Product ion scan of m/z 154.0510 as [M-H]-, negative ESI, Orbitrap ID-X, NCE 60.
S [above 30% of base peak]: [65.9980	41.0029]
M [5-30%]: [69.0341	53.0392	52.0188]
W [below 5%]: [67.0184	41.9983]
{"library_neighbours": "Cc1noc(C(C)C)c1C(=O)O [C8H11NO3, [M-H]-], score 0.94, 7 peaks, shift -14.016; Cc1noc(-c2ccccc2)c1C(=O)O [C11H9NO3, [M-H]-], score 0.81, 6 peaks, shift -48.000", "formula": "C7H9NO3", "fragments": "67.0184 C4H3O-; 65.9980 C3NO-; 52.0188 C3H2N-", "groups": "carboxylic acid", "smiles": "CCc1onc(C)c1C(=O)O"}
